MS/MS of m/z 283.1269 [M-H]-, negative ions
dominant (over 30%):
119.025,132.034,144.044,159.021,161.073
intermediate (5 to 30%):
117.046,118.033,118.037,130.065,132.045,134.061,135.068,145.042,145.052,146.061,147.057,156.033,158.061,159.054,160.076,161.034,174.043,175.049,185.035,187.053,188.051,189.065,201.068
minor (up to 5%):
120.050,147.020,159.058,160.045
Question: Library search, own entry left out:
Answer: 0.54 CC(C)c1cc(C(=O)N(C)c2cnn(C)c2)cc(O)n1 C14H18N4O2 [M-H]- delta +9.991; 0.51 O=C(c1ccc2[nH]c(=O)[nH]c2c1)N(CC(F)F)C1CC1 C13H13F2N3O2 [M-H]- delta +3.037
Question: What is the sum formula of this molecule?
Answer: C14H18F2N2O2
Question: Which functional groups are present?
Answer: amide, pyridine
Question: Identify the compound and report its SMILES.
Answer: N(CC(F)F)(C(=O)c1cc(O)nc(C(C)C)c1)C1CC1
Question: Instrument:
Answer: Bruker timsTOF Pro 2
Question: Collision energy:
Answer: 60 eV
Question: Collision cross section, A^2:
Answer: 168.1
